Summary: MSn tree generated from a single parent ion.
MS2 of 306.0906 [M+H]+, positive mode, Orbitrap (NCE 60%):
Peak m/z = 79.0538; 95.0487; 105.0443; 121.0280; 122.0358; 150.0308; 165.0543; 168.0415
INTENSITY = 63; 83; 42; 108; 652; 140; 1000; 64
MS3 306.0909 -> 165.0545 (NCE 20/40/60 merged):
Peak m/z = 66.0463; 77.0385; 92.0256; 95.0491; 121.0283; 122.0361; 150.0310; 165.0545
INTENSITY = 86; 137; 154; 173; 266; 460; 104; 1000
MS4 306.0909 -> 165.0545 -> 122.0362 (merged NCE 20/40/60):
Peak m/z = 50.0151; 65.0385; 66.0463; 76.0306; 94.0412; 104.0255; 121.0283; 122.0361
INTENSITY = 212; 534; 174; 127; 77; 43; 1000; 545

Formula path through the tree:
C14H16N3O3S+ -(C5H7N3S)-> C9H9O3+ -(C2H3O)-> C7H6O2+
Assigned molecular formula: C14H15N3O3S
Known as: N-(5-cyclopropyl-1,3,4-thiadiazol-2-yl)-2,3-dimethoxybenzamide
Q: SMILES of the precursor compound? COc1cccc(C(=O)Nc2nnc(C3CC3)s2)c1OC
